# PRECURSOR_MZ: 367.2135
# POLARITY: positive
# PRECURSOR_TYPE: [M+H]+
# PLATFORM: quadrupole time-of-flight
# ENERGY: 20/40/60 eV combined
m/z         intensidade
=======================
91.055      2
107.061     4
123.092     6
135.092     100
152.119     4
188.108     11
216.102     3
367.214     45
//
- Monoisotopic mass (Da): 366.2056
- Formula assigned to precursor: C21H27N4O2+
- Can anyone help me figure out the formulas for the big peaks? 188.108 C12H14NO+, 135.092 C8H11N2+, 123.092 C7H11N2+
- Which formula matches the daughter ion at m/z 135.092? C8H11N2+
- To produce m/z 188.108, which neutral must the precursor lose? C9H13N3O
- Structurally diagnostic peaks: 91.055 = benzyl/tropylium
- Anyone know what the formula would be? C21H26N4O2
- How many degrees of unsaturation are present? 11
- Which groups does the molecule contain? amide; lactam; benzene ring; imidazole
- Structure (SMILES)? C(C(=O)NCc1cnc2n1CCCC2)(c1ccccc1)N1CCCCC1=O
